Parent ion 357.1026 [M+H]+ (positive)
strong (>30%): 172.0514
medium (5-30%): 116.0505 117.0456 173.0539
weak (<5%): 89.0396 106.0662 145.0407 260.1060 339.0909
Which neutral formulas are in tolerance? C17H16N4O3S (+2.8 ppm), C20H12F4N2 (+4.7 ppm), C20H18FO3P (-6.8 ppm); 114 CHNOPSFCl formulas within 10 ppm. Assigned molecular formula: C17H16N4O3S. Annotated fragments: 172.0514 C9H6N3O+, 116.0505 C8H6N+, 89.0396 C7H5+. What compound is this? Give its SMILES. c1(C(=O)Nc2cc(S(C)(=O)=O)ccc2C)cnn(-c2ccccc2)n1. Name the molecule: N-(5-methanesulfonyl-2-methylphenyl)-2-phenyl-2H-1,2,3-triazole-4-carboxamide. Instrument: Bruker timsTOF Pro 2. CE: 40 eV. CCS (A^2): 192.5.
